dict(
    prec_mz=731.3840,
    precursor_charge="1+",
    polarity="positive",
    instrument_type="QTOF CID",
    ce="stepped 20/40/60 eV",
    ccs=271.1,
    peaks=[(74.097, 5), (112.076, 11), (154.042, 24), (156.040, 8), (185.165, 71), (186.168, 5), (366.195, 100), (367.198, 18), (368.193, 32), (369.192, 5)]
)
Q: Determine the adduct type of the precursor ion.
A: [2M+H]+
Q: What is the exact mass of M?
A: 365.1870
Q: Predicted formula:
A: C19H28ClN3O2
Q: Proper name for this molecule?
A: 1-{2-[(2-chloro-5-methylphenyl)amino]acetyl}-N-methyl-N-(propan-2-yl)piperidine-4-carboxamide
Q: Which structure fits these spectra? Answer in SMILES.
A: Cc1ccc(Cl)c(NCC(=O)N2CCC(C(=O)N(C)C(C)C)CC2)c1
